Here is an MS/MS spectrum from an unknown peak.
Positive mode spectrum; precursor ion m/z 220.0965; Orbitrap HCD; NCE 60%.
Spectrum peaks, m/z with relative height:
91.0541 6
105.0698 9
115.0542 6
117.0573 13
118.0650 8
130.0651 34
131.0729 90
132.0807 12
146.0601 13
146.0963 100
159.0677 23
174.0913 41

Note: [M+H]+ assumed; M = 220.0965 - 1.0073 = 219.0892 Da.
Candidates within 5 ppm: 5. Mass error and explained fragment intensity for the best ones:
C10H15F2NS -0.5 ppm, 4%
C12H13NO3 -1.5 ppm, 100%
C7H14ClN5O +2.4 ppm, 4%
C6H14N5O2P +3.3 ppm, 88%
Of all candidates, C12H13NO3 explains the product ions best (-1.5 ppm, RDBE 7).
Main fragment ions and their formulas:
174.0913 C11H12NO+, loss of formic acid (or H2O + CO) (CH2O2)
159.0677 C10H9NO+, loss of C2H5O2
146.0963 C10H12N+, loss of C2H2O3
131.0729 C9H9N+, loss of C3H5O3
130.0651 C9H8N+, loss of C3H6O3
Annotated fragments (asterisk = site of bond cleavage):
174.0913 *C1(C)CC(=O)N(C)c2ccccc21
So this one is 1,4-dimethyl-2-oxo-1,2,3,4-tetrahydroquinoline-4-carboxylic acid, C12H13NO3, with SMILES CN1C(=O)CC(C)(C(=O)O)c2ccccc21.
